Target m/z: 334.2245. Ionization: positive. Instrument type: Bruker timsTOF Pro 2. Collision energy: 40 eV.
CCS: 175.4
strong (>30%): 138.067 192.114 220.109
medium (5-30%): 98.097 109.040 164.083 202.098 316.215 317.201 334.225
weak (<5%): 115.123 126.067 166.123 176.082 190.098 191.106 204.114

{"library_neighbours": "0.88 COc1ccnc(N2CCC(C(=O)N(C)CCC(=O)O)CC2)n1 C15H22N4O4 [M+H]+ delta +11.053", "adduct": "[M+H]+", "neutral_mass": "333.2165", "candidate_formulas": "C17H27N5O2 (+2.2 ppm), C16H32ClN3O2 (-3.2 ppm), C14H28F5N3 (-9.3 ppm); 13 CHNOPSFCl formulas within 10 ppm", "formula": "C17H27N5O2", "fragments": "317.201 C17H25N4O2+; 316.215 C17H26N5O+; 220.109 C11H14N3O2+; 202.098 C11H12N3O+; 192.114 C10H14N3O+; 164.083 C8H10N3O+; 138.067 C6H8N3O+; 98.097 C6H12N+", "smiles": "C1CCCC(CN)N1C(=O)C1CCN(c2nccc(OC)n2)CC1"}
